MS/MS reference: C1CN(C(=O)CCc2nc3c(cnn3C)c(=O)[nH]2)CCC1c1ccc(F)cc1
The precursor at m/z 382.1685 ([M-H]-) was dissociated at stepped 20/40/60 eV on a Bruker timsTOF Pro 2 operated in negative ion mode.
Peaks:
175.063, int 100
203.058, int 96
382.169, int 93
160.039, int 9
79.030, int 5
149.048, int 2
